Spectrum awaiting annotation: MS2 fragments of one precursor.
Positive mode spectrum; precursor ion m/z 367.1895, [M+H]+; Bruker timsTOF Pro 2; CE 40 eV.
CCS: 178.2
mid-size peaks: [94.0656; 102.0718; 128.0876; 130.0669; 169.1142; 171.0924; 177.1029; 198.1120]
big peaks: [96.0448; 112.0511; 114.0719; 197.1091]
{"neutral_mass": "366.1816", "precursor_ion": "C16H24FN6O3+", "formula": "C16H23FN6O3", "smiles": "Cc1cc(CN2CC(F)CC2CN(C)C(=O)Cn2ncn(C)c2=O)on1"}
